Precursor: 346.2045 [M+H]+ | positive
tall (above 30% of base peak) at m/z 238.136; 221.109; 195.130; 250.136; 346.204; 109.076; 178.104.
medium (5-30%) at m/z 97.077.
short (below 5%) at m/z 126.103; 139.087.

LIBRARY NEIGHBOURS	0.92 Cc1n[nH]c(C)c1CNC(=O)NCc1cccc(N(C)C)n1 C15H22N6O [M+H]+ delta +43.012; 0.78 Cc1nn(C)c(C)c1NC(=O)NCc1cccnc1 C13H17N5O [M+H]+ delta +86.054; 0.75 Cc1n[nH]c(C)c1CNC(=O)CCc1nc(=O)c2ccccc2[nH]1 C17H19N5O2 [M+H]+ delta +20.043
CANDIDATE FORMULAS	C10H26ClF2N9 (+1.3 ppm), C18H24FN5O (+2.1 ppm), C18H32FNS2 (+3.5 ppm); 27 CHNOPSFCl formulas within 10 ppm
FORMULA	C18H24FN5O
NAME	3-[(3,5-dimethyl-1H-pyrazol-4-yl)methyl]-1-[1-(2-fluorophenyl)piperidin-3-yl]urea
SMILES	Cc1n[nH]c(C)c1CNC(=O)NC1CCCN(c2ccccc2F)C1
INSTRUMENT	Bruker timsTOF Pro 2
COLLISION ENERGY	20 eV
CCS	181.2
